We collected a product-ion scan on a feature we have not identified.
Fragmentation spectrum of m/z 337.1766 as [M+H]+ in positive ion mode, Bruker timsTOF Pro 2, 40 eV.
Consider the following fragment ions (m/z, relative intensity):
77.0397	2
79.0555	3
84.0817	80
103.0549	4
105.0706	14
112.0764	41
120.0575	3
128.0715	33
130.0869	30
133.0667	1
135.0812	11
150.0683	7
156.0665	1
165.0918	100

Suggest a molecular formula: C17H24N2O5. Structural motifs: carboxylic acid; methoxy; urea; benzene ring; piperidine. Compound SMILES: COc1ccc(CCNC(=O)N2CCCC(C(=O)O)C2)c(OC)c1.
